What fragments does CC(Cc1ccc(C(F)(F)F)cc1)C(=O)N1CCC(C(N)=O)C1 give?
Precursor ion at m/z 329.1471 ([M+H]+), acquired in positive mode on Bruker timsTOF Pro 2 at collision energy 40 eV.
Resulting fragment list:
86.0608  6 / 98.0607  19 / 109.0454  2 / 115.0873  16 / 159.0423  100 / 167.0674  3 / 187.0740  3
